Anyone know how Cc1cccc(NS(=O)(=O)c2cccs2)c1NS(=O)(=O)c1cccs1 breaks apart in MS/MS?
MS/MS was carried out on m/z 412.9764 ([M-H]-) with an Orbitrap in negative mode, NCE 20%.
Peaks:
m=82.996;h=6 (C4H3S-),
m=146.958;h=100 (C4H3O2S2-),
m=201.014;h=5,
m=265.012;h=5 (C11H9N2O2S2-),
m=412.978;h=36 (C15H13N2O4S4-)
